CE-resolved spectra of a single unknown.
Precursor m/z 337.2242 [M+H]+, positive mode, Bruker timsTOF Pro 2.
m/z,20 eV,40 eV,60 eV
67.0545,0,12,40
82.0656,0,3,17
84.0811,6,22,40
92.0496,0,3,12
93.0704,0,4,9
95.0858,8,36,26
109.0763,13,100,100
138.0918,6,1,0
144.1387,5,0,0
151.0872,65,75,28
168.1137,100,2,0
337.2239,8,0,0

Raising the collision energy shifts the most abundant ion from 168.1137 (C8H14N3O+) to 109.0763 (C6H9N2+).
1. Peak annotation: 168.1137 C8H14N3O+; 151.0872 C8H11N2O+; 109.0763 C6H9N2+; 95.0858 C7H11+; 92.0496 C6H6N+; 84.0811 C5H10N+; 82.0656 C5H8N+; 67.0545 C5H7+
2. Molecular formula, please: C17H28N4O3
3. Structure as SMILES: COCCC1(CNC(=O)NC2(c3noc(C)n3)CCCC2)CCC1
